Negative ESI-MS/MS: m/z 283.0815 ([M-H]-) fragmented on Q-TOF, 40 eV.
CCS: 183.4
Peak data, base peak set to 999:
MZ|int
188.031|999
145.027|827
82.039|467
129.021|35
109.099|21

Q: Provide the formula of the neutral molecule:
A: C12H11F3N4O
Q: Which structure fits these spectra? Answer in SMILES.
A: Cc1nc(CNC(=O)c2ccc(C(F)(F)F)cc2)n[nH]1
